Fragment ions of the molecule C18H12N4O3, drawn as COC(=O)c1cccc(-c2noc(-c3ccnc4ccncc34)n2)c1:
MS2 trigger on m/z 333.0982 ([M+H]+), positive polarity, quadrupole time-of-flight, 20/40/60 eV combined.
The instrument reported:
>30%: 103.042, 130.053 [C8H6N2+], 333.099 [C18H13N4O3+]. 5-30%: 129.045 [C8H5N2+], 157.040 [C9H5N2O+], 301.073 [C17H9N4O2+]. <5%: 159.056 [C9H7N2O+], 218.072.
Collision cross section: 183.6
